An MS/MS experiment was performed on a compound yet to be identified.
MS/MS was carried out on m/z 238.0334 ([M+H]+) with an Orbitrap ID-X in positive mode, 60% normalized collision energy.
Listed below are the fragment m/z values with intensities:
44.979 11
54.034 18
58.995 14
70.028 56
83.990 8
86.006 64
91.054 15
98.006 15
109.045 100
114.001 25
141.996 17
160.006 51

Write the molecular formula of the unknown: C11H8FNO2S. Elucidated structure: n1cc(C(=O)O)sc1Cc1ccc(F)cc1. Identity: 2-[(4-fluorophenyl)methyl]-1,3-thiazole-5-carboxylic acid.
